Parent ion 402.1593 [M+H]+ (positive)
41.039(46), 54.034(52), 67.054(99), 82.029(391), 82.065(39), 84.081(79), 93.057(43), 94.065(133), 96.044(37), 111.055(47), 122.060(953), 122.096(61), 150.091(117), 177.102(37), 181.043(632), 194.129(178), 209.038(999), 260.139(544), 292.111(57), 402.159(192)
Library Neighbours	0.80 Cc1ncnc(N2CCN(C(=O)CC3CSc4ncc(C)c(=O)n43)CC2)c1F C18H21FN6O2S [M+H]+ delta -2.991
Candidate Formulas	C11H24F5N5O3S (+0.1 ppm), C19H23N5O3S (-0.3 ppm), C20H16FN9 (+1.9 ppm), C12H26ClFN7O3P (+3.2 ppm); 56 CHNOPSFCl formulas within 5 ppm
Formula	C19H23N5O3S
Fragments	209.038 C9H9N2O2S+; 181.043 C8H9N2OS+; 122.060 C7H8NO+
Smiles	Cc1ccc(OCC2CCN(C(=O)CC3CSc4ncc(C)c(=O)n43)C2)nn1
Instrument	Orbitrap ID-X, MSn scans merged into one pseudo-MS2
Collision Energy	merged NCE 20/30/40/60
